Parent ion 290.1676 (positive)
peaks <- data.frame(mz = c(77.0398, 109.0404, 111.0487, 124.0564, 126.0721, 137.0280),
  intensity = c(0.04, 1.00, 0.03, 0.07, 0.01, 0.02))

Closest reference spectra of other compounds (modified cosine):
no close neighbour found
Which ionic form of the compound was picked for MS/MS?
[M+H]+
Formula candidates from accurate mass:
C15H25ClFNO (-1.9 ppm), C10H22F3N3O3 (-3.5 ppm), C16H20FN3O (+4.4 ppm), C19H19N3 (+8.4 ppm), C11H20F5N3 (+8.9 ppm); 13 CHNOPSFCl formulas within 10 ppm
Formula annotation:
C16H20FN3O
Fragment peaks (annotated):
124.0564 C7H7FN+; 109.0404 C5H5N2O+
Can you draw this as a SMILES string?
Cc1cc(C(=O)N(C)c2ccccc2F)nn1C(C)(C)C
Name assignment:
1-tert-butyl-N-(2-fluorophenyl)-N,5-dimethyl-1H-pyrazole-3-carboxamide
Instrument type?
Bruker timsTOF Pro 2
Which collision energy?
60 eV
